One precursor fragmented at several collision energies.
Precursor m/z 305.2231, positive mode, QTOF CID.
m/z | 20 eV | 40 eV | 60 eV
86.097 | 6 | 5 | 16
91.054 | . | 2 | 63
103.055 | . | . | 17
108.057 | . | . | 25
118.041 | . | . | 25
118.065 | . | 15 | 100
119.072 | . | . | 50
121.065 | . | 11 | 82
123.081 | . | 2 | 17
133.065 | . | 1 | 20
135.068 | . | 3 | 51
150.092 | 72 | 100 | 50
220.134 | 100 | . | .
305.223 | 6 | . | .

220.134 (C13H18NO2+) rules the low-energy spectrum, and 118.065 (C8H8N+) rules the high-energy one.
Note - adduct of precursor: [M+H]+. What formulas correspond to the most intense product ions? 220.134 C13H18NO2+; 150.092 C9H12NO+; 135.068 C8H9NO+; 133.065 C9H9O+; 123.081 C8H11O+; 121.065 C8H9O+; 119.072 C8H9N+; 118.065 C8H8N+. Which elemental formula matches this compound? C18H28N2O2. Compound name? N-[2-(4-methoxyphenyl)-2-(piperidin-1-yl)ethyl]-2-methylpropanamide. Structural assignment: COc1ccc(C(CNC(=O)C(C)C)N2CCCCC2)cc1.
